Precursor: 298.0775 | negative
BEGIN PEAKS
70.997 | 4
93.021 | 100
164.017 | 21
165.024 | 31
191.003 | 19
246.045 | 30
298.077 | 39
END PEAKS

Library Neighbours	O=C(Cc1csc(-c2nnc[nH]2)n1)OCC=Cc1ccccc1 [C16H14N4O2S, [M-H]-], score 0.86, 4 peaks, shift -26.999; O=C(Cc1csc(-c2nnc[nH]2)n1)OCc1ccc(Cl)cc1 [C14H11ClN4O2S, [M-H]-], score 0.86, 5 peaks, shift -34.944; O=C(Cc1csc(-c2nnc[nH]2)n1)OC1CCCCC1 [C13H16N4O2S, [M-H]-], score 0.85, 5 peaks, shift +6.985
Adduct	[M-H]-
Formula	C14H13N5OS
Fragments	246.045 C10H8N5OS-, 191.003 C7H3N4OS-, 165.024 C6H5N4S-, 164.017 C8H6NOS-
Smiles	C#CCN(CC#CC)C(=O)Cc1csc(-c2nnc[nH]2)n1
Instrument	Bruker timsTOF Pro 2
Collision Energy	20/40/60 eV combined
Ccs	171.8
